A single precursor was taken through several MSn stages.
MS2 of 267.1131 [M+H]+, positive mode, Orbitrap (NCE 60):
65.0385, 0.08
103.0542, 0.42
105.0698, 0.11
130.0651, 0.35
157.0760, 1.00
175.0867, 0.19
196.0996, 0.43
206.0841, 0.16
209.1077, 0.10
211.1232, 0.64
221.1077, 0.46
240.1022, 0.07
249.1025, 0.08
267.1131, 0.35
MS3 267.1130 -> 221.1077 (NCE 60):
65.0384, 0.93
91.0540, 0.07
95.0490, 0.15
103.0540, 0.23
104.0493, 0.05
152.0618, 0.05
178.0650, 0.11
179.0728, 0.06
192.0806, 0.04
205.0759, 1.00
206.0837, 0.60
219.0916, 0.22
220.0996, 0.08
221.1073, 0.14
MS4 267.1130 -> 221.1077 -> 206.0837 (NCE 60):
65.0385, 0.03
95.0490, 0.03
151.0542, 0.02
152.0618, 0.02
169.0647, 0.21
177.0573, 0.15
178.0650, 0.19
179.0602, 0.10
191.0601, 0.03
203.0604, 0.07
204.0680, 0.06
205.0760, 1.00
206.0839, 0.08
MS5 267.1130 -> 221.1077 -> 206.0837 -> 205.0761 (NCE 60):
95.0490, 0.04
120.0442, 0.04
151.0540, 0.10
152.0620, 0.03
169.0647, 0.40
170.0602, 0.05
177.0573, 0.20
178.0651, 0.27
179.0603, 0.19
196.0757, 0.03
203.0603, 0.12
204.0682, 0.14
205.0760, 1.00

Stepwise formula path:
C16H15N2O2+ -(CH2O2)-> C15H13N2+ -(CH3)-> C14H10N2+ -(H)-> C14H9N2+
- Chemical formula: C16H14N2O2
- SMILES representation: c12cc(C)c(C)cc1ncc(-c1ccc(O)c(O)c1)n2
- Which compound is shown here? Tyrphostin AG1433
